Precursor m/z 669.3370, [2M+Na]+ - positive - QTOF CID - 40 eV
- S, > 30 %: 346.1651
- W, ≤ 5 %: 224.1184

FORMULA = C18H21N5O
GROUPS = amide, benzene ring, pyrazole
SMILES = Cc1cc(C)n(-c2ccccc2CNC(=O)Cc2cc(C)[nH]n2)n1
